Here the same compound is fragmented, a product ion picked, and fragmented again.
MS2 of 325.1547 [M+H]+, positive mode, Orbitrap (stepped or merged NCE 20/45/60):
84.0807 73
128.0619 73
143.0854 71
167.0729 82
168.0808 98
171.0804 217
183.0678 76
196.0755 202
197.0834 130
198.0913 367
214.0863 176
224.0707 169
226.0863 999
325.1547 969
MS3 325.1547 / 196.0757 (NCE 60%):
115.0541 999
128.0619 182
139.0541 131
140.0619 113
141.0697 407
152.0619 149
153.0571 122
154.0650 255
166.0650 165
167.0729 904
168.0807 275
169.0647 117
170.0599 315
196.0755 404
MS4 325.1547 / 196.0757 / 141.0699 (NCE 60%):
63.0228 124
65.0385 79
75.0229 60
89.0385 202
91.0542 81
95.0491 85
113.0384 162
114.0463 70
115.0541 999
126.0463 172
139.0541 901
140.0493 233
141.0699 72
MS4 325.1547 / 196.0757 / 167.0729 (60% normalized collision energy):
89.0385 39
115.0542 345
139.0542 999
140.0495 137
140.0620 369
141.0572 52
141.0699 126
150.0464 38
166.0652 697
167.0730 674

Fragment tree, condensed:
C19H21N2O3+, minus C6H11NO2 gives C13H10NO+, minus C2HNO gives C11H9+
C19H21N2O3+, minus C6H11NO2 gives C13H10NO+, minus CHO gives C12H9N+
1. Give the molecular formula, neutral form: C19H20N2O3
2. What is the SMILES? O=C(c1cncc(-c2ccc3c(c2)CCO3)c1)N1CCCC1CO
